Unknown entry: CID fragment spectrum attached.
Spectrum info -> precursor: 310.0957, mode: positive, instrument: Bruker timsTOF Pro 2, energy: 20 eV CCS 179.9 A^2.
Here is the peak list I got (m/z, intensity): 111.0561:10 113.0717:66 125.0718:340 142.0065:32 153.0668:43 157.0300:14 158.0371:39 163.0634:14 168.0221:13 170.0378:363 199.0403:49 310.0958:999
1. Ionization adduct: [M+H]+
2. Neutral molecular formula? C14H16ClN3O3
3. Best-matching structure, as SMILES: CCn1cc(OCC(=O)Nc2cc(Cl)ccc2OC)cn1
4. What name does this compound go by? N-(5-chloro-2-methoxyphenyl)-2-[(1-ethyl-1H-pyrazol-4-yl)oxy]acetamide
